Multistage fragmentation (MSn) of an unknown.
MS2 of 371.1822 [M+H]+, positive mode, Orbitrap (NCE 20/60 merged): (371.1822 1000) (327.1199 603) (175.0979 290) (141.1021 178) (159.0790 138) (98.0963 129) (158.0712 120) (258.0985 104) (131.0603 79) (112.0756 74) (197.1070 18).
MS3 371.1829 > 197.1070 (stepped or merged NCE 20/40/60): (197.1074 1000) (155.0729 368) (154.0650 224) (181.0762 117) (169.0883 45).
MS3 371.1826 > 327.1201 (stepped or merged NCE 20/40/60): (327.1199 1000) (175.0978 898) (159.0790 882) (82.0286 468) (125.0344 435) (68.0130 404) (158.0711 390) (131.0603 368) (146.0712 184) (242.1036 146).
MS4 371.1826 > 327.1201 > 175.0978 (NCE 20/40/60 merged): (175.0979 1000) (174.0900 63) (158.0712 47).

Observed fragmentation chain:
C18H23N6O3+ -(C3H8)-> C15H15N6O3+ -(C6H4N2O3)-> C9H11N4+
{"formula": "C18H22N6O3", "name": "2-(4,4-diethyl-2,5-dioxoimidazolidin-1-yl)-N-{[2-(1H-imidazol-1-yl)pyridin-4-yl]methyl}acetamide", "smiles": "CCC1(CC)NC(=O)N(CC(=O)NCc2ccnc(-n3ccnc3)c2)C1=O"}
